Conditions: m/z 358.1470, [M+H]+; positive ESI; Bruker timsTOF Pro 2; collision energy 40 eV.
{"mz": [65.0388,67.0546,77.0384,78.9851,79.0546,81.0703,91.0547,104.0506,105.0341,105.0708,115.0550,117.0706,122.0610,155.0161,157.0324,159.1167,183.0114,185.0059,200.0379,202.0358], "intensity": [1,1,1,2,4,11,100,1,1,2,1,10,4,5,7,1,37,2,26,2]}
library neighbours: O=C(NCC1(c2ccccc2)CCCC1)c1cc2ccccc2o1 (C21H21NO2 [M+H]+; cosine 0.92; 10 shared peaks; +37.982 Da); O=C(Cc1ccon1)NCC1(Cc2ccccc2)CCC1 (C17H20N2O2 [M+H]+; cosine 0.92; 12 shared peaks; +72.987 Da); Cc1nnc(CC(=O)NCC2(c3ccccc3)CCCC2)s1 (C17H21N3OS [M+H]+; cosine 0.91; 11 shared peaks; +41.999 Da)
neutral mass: 357.1399
formula: C20H23NO3S
precursor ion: C20H24NO3S+
groups: amide, sulfone, benzene ring
smiles: c1(C2(CNC(=O)c3cccc(S(C)(=O)=O)c3)CCCC2)ccccc1
